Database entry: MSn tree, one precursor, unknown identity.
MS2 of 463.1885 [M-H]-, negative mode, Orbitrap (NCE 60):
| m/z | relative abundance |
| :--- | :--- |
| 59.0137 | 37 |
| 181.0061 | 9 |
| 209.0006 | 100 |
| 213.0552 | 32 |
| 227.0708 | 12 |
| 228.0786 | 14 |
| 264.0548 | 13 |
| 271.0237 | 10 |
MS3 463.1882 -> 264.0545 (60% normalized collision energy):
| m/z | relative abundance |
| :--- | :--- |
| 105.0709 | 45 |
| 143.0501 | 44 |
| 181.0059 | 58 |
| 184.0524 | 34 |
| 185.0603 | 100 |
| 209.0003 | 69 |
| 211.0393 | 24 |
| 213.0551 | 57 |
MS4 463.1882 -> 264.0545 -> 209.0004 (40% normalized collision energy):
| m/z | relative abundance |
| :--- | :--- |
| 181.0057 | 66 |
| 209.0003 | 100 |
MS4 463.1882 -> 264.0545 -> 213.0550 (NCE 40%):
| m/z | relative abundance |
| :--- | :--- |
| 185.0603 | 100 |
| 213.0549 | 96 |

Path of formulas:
C25H32ClO6- -(C11H19O3)-> C14H13ClO3- -(CH4Cl)-> C13H9O3-
formula: C25H33ClO6
smiles: CC(=O)OC(CC1(C)C(C)CCC(=O)C1C)C(C)=CCc1c(O)c(Cl)c(C)c(C=O)c1O
